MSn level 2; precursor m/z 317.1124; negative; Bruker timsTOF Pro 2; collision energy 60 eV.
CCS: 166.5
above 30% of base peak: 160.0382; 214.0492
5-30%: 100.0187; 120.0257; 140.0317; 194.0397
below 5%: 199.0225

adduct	[M-H]-
neutral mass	318.1191
precursor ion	C14H16F3N2O3-
fragments	214.0492 C10H7F3NO-; 160.0382 C7H5F3N-; 120.0257 C7H3FN-
formula	C14H17F3N2O3
rdbe	6
groups	amide; alcohol; tertiary amine; benzene ring; pyrrolidine; trifluoromethyl
smiles	C1C(O)C(O)CN1C(C)C(=O)Nc1ccccc1C(F)(F)F
